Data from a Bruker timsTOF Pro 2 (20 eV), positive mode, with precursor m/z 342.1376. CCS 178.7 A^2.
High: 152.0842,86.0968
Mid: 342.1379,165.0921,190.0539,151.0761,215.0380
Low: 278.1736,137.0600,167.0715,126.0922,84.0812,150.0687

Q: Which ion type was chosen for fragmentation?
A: [M+H]+
Q: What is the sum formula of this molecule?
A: C16H23NO5S
Q: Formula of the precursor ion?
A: C16H24NO5S+
Q: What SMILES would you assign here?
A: c1c(OC)c(OC)cc(C)c1S(=O)(=O)CC(=O)N(CC)C1CC1
